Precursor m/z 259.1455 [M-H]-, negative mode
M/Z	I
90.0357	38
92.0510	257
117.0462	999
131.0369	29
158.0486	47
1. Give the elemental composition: C15H20N2O2
2. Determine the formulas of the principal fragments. 158.0486 C9H6N2O-, 117.0462 C7H5N2-, 92.0510 C6H6N-, 90.0357 C6H4N-
3. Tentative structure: NC(=O)c1ccccc1NC(=O)CCC1CCCC1
4. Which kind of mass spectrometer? Bruker timsTOF Pro 2
5. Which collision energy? 60 eV
6. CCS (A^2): 166.4
